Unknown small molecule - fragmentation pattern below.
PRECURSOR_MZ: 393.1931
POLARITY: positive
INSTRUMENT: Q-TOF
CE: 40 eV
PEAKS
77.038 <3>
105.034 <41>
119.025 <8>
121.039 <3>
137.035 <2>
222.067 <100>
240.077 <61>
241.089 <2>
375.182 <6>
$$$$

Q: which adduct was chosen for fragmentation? [M+H]+
From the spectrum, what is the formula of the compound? C22H24N4O3
Canonical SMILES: O=C(NCCC1=CCCCC1)C(=O)Nc1ccc(NC(=O)c2ccccc2)nc1
